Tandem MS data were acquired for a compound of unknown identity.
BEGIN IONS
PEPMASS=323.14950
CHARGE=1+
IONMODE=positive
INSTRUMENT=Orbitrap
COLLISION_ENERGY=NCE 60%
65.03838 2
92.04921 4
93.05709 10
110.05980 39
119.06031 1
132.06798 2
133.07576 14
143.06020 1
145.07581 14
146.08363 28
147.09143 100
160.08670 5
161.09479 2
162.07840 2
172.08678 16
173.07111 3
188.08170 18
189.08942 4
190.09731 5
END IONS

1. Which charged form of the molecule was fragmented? [M+H]+
2. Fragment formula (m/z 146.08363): C9H10N2+
3. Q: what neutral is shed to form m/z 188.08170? C8H9NO
4. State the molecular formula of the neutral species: C18H18N4O2
5. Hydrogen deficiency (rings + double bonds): 12
6. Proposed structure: COc1ccccc1C=NNC(=O)c1c(C)nc2ccc(C)cn12
